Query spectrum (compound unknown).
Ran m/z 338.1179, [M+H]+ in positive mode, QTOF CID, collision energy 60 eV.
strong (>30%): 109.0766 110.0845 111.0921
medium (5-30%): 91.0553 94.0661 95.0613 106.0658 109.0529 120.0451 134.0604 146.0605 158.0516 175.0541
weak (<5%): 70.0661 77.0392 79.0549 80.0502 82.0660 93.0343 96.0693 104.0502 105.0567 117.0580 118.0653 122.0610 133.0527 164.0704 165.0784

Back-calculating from [M+H]+, 338.1179 - 1.0073 yields a neutral mass of 337.1106 Da.
Elemental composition C15H19N3O4S (+3.0 ppm, RDBE 8), picked from 69 formulas within 10 ppm.
Major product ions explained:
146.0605 C9H8NO+, loss of C6H12N2O3S
120.0451 C7H6NO+, loss of C8H14N2O3S
111.0921 C6H11N2+, loss of C9H9NO4S
110.0845 C6H10N2+, loss of C9H10NO4S
109.0766 C6H9N2+, loss of C9H11NO4S
95.0613 C5H7N2+, loss of C10H13NO4S
94.0661 C6H8N+, loss of C9H12N2O4S
Substructures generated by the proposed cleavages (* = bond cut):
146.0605 *CC1CN(*)c2ccccc2O1
111.0921 *c1c(C)nn(C)c1C
110.0845 *c1c(C)nn(C)c1C
109.0766 *c1c(C)nn(C)c1C
Formula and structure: C15H19N3O4S; Cc1nn(C)c(C)c1S(=O)(=O)N1CC(CO)Oc2ccccc21
Stereo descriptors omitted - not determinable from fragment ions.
